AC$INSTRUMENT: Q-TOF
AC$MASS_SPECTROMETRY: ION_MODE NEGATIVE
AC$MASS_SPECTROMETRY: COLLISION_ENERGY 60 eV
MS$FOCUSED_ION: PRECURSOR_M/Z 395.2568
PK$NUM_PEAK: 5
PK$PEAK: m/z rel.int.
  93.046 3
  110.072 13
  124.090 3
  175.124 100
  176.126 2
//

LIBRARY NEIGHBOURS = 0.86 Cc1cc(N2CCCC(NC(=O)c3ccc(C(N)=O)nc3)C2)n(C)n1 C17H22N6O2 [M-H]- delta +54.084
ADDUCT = [M-H]-
NEUTRAL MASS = 396.2638
FORMULA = C22H32N6O
PRECURSOR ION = C22H31N6O-
FRAGMENTS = 175.124 C11H15N2-, 110.072 C5H8N3-
RDBE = 10
SMILES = n1ccc(C(=O)NC2CCCN(c3cc(C)nn3C)C2)cc1N1CCCC(C)C1
NAME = N-[1-(1,3-dimethyl-1H-pyrazol-5-yl)piperidin-3-yl]-2-(3-methylpiperidin-1-yl)pyridine-4-carboxamide
